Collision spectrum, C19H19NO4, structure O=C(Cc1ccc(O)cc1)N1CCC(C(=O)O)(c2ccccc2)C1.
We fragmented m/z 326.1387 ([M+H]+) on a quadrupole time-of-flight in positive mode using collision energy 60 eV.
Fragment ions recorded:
77.039 <17> <C6H5+>
79.055 <4> <C6H7+>
91.054 <10> <C7H7+>
105.071 <5> <C8H9+>
107.049 <100> <C7H7O+>
115.054 <14> <C9H7+>
117.070 <25> <C9H9+>
127.055 <4> <C10H7+>
128.063 <5> <C10H8+>
129.071 <13> <C10H9+>
144.081 <6> <C10H10N+>
146.097 <25> <C10H12N+>
